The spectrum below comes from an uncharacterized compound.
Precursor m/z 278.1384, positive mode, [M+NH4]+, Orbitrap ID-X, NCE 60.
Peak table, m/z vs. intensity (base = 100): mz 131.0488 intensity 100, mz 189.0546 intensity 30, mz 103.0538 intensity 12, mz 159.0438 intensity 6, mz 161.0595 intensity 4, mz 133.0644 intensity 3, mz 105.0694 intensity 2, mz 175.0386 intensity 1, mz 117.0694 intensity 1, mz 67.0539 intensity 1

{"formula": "C15H16O4", "np_class": "Shikimates and Phenylpropanoids / Coumarins", "groups": "ketone; methoxy; benzene ring", "name": "Isomeranzin", "smiles": "COc1ccc2ccc(=O)oc2c1CC(=O)C(C)C", "main_family": "Rutaceae"}
